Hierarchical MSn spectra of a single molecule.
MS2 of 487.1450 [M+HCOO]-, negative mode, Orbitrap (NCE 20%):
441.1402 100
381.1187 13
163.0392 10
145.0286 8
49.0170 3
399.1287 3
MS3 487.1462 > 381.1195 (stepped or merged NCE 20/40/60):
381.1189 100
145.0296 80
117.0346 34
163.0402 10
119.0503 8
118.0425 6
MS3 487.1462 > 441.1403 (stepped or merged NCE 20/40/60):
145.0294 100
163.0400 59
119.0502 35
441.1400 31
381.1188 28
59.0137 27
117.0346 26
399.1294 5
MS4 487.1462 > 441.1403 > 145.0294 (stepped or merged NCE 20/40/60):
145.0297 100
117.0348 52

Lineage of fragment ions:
C21H27O13- -(C3H6O4)-> C18H21O9-
C21H27O13- -(CH2O2)-> C20H25O11- -(C11H20O9)-> C9H5O2-
FORMULA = C20H26O11
CLASS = Glycerolipids
SMILES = CC(=O)OCC(COC1OC(CO)C(O)C(O)C1O)OC(=O)C=Cc1ccc(O)cc1
NAME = Regaloside I
